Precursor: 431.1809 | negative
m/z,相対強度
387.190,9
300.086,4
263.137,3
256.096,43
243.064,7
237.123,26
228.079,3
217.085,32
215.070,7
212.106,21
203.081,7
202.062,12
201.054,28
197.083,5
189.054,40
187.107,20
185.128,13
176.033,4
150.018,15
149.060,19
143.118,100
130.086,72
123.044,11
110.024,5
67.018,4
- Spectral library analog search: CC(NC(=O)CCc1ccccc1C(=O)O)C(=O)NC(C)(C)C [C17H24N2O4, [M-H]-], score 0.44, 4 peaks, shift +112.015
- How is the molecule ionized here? [M-H]-
- Candidate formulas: C18H36Cl2FN2O2P (+1.5 ppm), C22H28N2O7 (-3.4 ppm), C18H38ClO5PS (+3.6 ppm), C23H26F2N2O4 (+4.9 ppm); 79 CHNOPSFCl formulas within 5 ppm
- Which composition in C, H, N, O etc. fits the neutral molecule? C22H28N2O7
- Exercise: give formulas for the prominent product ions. 256.096 C15H14NO3-, 143.118 C7H15N2O-, 130.086 C6H12NO2-
- What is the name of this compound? EiM07-28458
- Give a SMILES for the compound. Cc1c(CCC(=O)NCC(=O)NC(CC(C)C)C(=O)O)c(=O)oc2c(C)c(O)ccc12
- MS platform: Orbitrap ID-X
- Which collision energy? 45% (normalized)
